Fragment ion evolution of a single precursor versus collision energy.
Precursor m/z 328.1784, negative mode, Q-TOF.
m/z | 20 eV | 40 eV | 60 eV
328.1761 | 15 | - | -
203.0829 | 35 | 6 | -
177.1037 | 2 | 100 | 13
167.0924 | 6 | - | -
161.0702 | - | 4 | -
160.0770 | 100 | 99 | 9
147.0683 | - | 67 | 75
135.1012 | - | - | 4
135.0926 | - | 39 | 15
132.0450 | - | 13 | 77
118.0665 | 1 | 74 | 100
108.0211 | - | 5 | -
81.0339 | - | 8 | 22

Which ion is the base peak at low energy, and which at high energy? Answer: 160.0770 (C10H10NO-) and 118.0665 (C8H8N-), respectively.
Question: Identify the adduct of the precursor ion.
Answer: [M-H]-
Question: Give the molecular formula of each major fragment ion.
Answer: 203.0829 C11H11N2O2-, 177.1037 C10H13N2O-, 160.0770 C10H10NO-, 147.0683 C7H7N4-, 135.0926 C8H11N2-, 132.0450 C8H6NO-, 118.0665 C8H8N-
Question: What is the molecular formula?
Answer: C17H23N5O2
Question: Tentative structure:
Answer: CC(=O)Nc1ccc(CCNC(=O)Nc2cnn(C(C)C)c2)cc1
